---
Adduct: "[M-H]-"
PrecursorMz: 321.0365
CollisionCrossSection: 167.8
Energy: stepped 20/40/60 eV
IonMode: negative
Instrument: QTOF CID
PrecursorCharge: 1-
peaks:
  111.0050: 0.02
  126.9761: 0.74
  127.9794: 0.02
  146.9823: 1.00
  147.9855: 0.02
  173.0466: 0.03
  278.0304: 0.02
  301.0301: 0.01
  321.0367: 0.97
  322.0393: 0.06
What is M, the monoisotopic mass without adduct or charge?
322.0433
Deduce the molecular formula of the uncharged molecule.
C14H9ClF2N4O
Give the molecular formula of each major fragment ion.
146.9823 C6H2ClF2-, 126.9761 C6HClF-
Which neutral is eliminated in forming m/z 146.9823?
C8H6N4O
Translate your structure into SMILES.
Cn1[nH]cc2c(=NC(=O)c3cc(F)c(Cl)cc3F)ccnc1-2
Exam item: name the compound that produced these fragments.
4-chloro-2,5-difluoro-N-{1-methyl-1H,2H,4H-pyrazolo[3,4-b]pyridin-4-ylidene}benzamide
